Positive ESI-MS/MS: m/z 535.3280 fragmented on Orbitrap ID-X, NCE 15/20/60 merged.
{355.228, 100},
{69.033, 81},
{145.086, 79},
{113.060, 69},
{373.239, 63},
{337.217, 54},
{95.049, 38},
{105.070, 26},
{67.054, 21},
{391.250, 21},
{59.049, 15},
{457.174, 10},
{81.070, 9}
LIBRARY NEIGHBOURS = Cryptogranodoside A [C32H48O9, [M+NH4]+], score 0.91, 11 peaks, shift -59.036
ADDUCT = [M+H]+
NEUTRAL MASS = 534.3193
CANDIDATE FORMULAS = C23H43F5N4O4 (+0.5 ppm), C24H42N10O2S (-1.1 ppm), C30H46O8 (+2.7 ppm), C28H49ClF2N2OS (-2.8 ppm), C21H43ClF4N8O (+4.3 ppm); 85 CHNOPSFCl formulas within 5 ppm
FORMULA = C30H46O8
PRECURSOR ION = C30H47O8+
FRAGMENTS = 373.239 C23H33O4+, 355.228 C23H31O3+, 145.086 C7H13O3+, 113.060 C6H9O2+, 69.033 C4H5O+
CLASS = Lipids and lipid-like molecules / Steroids and steroid derivatives
SMILES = C1(O)C(C)OC(OC2CCC3(C)C4CCC5(C)C(C6=CC(=O)OC6)CCC5(O)C4CCC3(O)C2)CC1OC
NAME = Periplocymarin
MAIN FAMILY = Apocynaceae
